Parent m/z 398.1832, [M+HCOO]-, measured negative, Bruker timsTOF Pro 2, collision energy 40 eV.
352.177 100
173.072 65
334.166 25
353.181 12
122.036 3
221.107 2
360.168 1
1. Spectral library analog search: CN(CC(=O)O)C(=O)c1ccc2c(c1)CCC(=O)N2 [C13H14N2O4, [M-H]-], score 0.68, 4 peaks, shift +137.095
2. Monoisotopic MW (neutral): 353.1852
3. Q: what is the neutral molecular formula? C19H23N5O2
4. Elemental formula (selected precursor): C20H24N5O4-
5. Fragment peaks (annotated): 352.177 C19H22N5O2-; 334.166 C19H20N5O-; 173.072 C10H9N2O-; 122.036 C5H4N3O-
6. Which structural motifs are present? amide; alcohol; benzene ring; indole
7. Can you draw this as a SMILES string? Cn1cnnc1C1CC(O)C(CNC(=O)c2cn(C)c3ccccc23)C1
